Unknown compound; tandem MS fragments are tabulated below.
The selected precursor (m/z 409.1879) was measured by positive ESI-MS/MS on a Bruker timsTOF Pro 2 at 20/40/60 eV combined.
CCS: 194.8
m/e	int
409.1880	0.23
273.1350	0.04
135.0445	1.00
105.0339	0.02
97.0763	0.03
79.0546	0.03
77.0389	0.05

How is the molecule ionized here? [M+H]+. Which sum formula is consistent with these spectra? C22H24N4O4. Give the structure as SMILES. c1cccc2c1NC(=O)CN2C(=O)CN1CCN(Cc2ccc3c(c2)OCO3)CC1.
